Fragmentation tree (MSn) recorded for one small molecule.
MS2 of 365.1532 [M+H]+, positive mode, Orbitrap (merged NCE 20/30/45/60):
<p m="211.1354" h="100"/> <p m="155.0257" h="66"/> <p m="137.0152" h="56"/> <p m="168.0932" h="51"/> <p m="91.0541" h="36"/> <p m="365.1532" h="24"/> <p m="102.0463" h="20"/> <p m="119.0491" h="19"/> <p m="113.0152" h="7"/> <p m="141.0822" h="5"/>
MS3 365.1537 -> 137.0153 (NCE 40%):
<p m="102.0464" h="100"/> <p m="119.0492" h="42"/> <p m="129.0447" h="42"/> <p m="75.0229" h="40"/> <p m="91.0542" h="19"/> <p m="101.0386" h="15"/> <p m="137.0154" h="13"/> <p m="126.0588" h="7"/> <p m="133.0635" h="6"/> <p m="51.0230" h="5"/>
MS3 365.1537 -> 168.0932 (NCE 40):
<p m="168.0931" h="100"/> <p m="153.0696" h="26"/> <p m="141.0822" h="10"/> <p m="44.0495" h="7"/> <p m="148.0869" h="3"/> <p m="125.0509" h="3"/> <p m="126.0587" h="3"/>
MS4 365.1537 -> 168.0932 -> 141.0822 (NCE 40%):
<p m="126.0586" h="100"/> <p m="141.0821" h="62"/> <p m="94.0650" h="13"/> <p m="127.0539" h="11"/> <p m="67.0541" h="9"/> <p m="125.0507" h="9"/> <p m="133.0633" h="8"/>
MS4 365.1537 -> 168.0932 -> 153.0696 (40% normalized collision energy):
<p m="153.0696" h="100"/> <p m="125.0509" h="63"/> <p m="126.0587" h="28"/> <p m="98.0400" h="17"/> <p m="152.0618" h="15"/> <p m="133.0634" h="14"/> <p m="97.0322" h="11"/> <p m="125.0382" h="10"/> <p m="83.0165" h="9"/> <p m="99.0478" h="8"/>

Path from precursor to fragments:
C18H23ClFN4O+ -(C10H17FN4O)-> C8H6Cl+
C18H23ClFN4O+ -(C10H12ClNO)-> C8H11FN3+ -(CHN)-> C7H10FN2+
C18H23ClFN4O+ -(C10H12ClNO)-> C8H11FN3+ -(CH3)-> C7H8FN3+
{"formula": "C18H22ClFN4O", "smiles": "CCc1ncnc(N2CCN(C(CO)c3ccc(Cl)cc3)CC2)c1F"}
